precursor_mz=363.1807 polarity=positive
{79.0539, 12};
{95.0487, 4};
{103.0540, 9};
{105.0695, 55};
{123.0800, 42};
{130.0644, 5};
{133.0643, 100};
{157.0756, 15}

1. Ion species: [M+H]+
2. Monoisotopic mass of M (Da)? 362.1743
3. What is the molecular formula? C21H22N4O2
4. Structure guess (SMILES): C(NC(=O)c1cc(C)cc(C)c1)C(=O)NCc1ccccc1-n1ccnc1
5. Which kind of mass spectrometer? Orbitrap ID-X
6. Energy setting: 60% (normalized)
